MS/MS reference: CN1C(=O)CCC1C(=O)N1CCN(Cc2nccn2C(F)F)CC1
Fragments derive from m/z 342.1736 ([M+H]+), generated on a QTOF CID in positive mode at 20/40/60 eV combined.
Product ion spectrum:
224.141 100
98.061 94
342.175 66
99.092 8
217.127 6
131.042 3
CCS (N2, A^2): 169.2
